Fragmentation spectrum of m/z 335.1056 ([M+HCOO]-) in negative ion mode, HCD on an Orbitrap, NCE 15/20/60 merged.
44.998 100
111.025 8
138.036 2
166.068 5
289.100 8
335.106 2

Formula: C15H15FN2O3. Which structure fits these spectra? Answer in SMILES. O=C(NCc1ccoc1)NC1CCOc2ccc(F)cc21.
